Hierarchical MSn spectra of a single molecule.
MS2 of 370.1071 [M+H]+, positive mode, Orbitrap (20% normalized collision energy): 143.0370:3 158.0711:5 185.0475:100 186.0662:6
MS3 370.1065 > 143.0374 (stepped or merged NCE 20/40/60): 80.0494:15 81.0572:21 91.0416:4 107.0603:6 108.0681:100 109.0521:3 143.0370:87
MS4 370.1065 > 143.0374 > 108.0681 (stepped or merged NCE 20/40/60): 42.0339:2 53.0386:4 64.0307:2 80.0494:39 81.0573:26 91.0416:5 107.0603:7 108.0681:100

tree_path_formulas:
C18H17ClN5O2+ -(C12H9N3O2)-> C6H8ClN2+ -(Cl)-> C6H8N2+
Q: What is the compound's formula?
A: C18H16ClN5O2
Q: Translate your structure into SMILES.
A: CC(=O)Nc1cc(NC(=O)Cc2cnn(-c3ccccc3)n2)ccc1Cl
